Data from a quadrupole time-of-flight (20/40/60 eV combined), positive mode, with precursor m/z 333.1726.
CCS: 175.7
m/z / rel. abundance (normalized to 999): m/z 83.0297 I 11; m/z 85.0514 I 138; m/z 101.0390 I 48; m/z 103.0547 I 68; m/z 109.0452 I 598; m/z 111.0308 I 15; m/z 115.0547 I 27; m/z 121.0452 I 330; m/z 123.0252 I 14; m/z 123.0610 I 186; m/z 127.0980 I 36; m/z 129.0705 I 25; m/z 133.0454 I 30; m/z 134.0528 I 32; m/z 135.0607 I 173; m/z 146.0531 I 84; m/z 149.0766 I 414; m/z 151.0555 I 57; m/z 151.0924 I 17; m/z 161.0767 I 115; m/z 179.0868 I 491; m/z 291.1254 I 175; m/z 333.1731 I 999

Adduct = [M+H]+
Neutral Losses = C3H6 (propene) to 291.1254
Formula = C17H21FN4O2
Groups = amide; benzene ring; aryl fluoride
Smiles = CC(C)n1ncnc1NC(=O)C1(c2ccc(F)cc2)CCOCC1
